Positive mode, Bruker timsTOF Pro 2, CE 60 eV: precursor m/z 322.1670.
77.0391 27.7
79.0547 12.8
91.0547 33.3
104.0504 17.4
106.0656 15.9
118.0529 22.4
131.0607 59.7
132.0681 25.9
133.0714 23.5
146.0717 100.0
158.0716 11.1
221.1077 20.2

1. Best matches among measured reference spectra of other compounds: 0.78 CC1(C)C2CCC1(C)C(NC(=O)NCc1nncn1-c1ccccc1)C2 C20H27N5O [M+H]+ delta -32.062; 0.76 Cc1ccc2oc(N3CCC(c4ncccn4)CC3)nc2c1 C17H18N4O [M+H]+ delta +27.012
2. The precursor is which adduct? [M+H]+
3. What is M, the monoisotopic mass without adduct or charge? 321.1590
4. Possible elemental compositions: C18H19N5O (+2.4 ppm), C16H24N3O2P (-2.8 ppm), C15H29ClNO2P (-8.5 ppm); 26 CHNOPSFCl formulas within 10 ppm
5. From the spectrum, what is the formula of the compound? C18H19N5O
6. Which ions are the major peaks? 104.0504 C7H6N+, 91.0547 C7H7+, 77.0391 C6H5+
7. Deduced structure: Cc1ccc(-n2nnnc2N2CCOC(c3ccccc3)C2)cc1
